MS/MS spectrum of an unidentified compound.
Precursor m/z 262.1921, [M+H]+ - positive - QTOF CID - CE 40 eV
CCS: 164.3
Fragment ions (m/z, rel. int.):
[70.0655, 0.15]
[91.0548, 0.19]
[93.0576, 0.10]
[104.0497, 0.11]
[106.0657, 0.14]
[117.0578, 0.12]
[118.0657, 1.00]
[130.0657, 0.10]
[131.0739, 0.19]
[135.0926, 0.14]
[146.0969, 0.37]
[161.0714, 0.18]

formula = C15H23N3O
smiles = CCC(C)NC(=O)N1CCC(Nc2ccccc2)C1
